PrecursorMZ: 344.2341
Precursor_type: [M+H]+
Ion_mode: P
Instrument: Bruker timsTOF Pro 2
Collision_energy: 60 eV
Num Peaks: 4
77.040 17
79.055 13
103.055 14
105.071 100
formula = C20H29N3O2
rdbe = 8
groups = amide, lactam, tertiary amine, benzene ring
smiles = Cc1ccccc1CN1CCCN(C(=O)CC2CCCC(=O)N2)CC1
